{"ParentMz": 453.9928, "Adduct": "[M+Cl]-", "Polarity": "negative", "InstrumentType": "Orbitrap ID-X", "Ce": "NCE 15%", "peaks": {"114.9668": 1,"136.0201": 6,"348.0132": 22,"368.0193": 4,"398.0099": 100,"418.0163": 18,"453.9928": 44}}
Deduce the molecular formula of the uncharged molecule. C17H10F5NO4S. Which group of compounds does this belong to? Organic oxygen compounds > Organooxygen compounds > Ethers. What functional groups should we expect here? sulfone, alcohol, nitrile, benzene ring, aryl fluoride. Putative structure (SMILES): OC1c2c(S(=O)(=O)C(F)F)ccc(Oc3cc(F)cc(C#N)c3)c2CC1(F)F. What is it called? (Rac)-PT2399.
